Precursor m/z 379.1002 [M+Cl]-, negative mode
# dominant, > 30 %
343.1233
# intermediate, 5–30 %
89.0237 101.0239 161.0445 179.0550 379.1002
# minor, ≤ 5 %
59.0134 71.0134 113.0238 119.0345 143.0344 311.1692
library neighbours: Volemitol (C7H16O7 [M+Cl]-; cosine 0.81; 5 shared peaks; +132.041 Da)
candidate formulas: C17H17F5N2 (-1.1 ppm), C9H24N6O4S2 (+2.2 ppm), C12H24O11 (-3.1 ppm); 35 CHNOPSFCl formulas within 5 ppm
formula: C12H24O11
class: Fatty Acyls / Fatty acyl glycosides
smiles: OCC(O)C(O)C(OC1OC(CO)C(O)C(O)C1O)C(O)CO
reported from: Helianthus annuus
instrument: Orbitrap ID-X
collision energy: NCE 20%
